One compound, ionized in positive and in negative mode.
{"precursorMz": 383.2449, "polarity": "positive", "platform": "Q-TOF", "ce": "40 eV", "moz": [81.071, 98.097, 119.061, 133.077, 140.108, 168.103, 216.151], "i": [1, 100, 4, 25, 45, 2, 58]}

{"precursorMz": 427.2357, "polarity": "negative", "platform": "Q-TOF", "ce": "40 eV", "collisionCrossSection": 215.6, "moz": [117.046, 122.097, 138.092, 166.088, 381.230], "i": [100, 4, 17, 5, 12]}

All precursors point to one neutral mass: 382.2376 from 383.2449 as [M+H]+; 382.2375 from 427.2357 as [M+HCOO]-.
formula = C22H30N4O2
fragments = from the [M+H]+ precursor, 216.151 C13H18N3+; 140.108 C8H14NO+; 133.077 C8H9N2+; 119.061 C7H7N2+; 98.097 C6H12N+
smiles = C1(Cn2cnc3ccccc32)CCCN(C(=O)C2(NC(C)=O)CCCCC2)C1
